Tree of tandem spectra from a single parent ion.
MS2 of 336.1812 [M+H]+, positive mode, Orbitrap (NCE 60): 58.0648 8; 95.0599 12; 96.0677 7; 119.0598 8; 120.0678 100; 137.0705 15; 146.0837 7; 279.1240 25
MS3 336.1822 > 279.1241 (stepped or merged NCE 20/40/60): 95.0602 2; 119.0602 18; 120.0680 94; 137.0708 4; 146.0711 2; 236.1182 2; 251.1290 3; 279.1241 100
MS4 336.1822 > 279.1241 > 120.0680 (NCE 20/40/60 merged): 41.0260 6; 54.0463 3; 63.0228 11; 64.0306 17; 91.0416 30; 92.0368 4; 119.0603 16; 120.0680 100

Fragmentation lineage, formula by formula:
C19H22N5O+ -(C3H7N)-> C16H15N4O+ -(C9H7N2O)-> C7H8N2+
FORMULA	C19H21N5O
NAME	1-METHYL-4-{5-[3-(3-METHYLPHENYL)-1,2,4-OXADIAZOL-5-YL]PYRIDIN-2-YL}PIPERAZINE
SMILES	Cc1cccc(-c2noc(-c3ccc(N4CCN(C)CC4)nc3)n2)c1
